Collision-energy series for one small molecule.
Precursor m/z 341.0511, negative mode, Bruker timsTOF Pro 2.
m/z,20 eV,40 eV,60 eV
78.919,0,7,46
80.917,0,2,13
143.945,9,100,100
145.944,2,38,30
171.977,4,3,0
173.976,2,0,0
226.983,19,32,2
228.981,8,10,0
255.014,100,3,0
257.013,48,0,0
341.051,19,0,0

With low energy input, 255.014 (C10H12BrN2O-) is the prominent product ion; with high energy input, 143.945 (C4H3BrN-) is.
adduct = [M-H]-
formula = C14H19BrN2O3
smiles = n1(CC)cc(Br)cc1C(=O)N(CC(C)C(=O)O)C1CC1
